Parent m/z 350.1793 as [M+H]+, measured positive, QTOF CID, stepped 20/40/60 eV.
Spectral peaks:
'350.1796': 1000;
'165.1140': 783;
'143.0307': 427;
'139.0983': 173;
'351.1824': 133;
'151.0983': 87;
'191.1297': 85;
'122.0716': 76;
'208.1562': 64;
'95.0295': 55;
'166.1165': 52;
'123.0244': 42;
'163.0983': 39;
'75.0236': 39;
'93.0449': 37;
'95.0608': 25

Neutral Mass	349.1714
Formula	C17H21F2N5O
Groups	phenol, tertiary amine, aniline nitrogen, benzene ring, piperazine, pyrimidine, aryl fluoride
Smiles	CN(C)c1nccc(N2CCN(Cc3cc(F)c(O)c(F)c3)CC2)n1
